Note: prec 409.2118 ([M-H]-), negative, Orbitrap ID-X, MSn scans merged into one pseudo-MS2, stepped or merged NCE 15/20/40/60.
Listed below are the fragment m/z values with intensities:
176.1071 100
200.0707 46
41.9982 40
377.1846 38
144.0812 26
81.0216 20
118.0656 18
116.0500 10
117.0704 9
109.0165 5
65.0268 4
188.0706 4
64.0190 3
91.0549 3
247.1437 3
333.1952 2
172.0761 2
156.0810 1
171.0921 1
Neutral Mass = 410.2206
Formula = C24H30N2O4
Fragments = 377.1846 C23H25N2O3-, 200.0707 C12H10NO2-, 176.1071 C11H14NO-, 144.0812 C10H10N-, 41.9982 CNO-
Diagnostic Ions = 41.9982 = cyanate
Rdbe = 11
Smiles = C(Cc1ccccc1)(NC(=O)CCNC(=O)c1ccc(C(C)(C)C)cc1)C(=O)OC
